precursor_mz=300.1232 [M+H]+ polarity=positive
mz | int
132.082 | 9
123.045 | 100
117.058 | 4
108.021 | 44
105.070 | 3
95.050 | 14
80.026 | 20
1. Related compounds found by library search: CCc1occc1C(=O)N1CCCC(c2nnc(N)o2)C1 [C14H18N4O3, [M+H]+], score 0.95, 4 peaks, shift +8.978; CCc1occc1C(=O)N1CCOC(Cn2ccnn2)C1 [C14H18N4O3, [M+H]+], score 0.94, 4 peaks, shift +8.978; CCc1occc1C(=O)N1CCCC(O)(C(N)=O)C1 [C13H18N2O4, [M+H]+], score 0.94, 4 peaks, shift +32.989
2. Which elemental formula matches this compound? C17H17NO4
3. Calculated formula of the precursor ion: C17H18NO4+
4. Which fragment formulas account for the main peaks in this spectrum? 132.082 C9H10N+, 123.045 C7H7O2+, 108.021 C6H4O2+, 95.050 C6H7O+, 80.026 C5H4O+
5. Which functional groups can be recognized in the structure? carboxylic acid, amide, benzene ring, furan
6. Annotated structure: CCc1occc1C(=O)N1CCc2ccccc2C1C(=O)O
7. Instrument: Bruker timsTOF Pro 2
8. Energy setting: 60 eV
9. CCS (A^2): 165.6
